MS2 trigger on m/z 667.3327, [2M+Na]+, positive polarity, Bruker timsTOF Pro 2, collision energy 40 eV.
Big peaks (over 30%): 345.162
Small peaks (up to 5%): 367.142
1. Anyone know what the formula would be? C17H26N2O2S
